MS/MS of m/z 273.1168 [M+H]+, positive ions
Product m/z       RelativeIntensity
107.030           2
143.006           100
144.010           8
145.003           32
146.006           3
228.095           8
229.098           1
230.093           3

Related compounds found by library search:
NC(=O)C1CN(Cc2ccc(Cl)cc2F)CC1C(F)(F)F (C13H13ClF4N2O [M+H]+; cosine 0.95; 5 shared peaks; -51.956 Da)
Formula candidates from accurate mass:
C13H18ClFN2O (+1.3 ppm), C12H18FN2O2P (+2.0 ppm), C10H19ClF2N2O2 (-2.9 ppm), C16H17ClN2 (+5.5 ppm), C6H12F4N8 (-9.5 ppm); 26 CHNOPSFCl formulas within 10 ppm
Molecular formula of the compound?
C13H18ClFN2O
Unsaturation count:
5
Annotated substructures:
amide; secondary amine; benzene ring; aryl fluoride; aryl chloride
In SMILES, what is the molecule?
CC(C)(C)C(NCc1cc(F)ccc1Cl)C(N)=O
Library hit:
2-{[(2-chloro-5-fluorophenyl)methyl]amino}-3,3-dimethylbutanamide
MS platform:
Bruker timsTOF Pro 2
Energy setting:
40 eV
Collision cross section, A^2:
158.4
